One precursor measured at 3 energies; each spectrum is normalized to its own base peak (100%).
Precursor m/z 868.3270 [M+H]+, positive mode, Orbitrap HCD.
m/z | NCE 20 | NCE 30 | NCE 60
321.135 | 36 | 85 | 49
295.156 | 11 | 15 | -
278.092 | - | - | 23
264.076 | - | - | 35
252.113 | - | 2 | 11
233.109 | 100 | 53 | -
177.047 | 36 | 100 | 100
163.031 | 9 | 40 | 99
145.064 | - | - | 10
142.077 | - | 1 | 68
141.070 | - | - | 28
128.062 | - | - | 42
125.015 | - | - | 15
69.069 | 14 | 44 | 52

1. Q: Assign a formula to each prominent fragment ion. 233.109 C15H18Cl+, 125.015 C7H6Cl+, 69.069 C5H9+
2. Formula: C45H50ClN7O7S
3. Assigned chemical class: Diazinanes / Piperazines
4. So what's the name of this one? Venetoclax
5. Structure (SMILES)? C1CC(C)(C)CC(c2ccc(Cl)cc2)=C1CN1CCN(c2ccc(C(=O)NS(=O)(=O)c3ccc(NCC4CCOCC4)c([N+](=O)[O-])c3)c(Oc3cnc4[nH]ccc4c3)c2)CC1
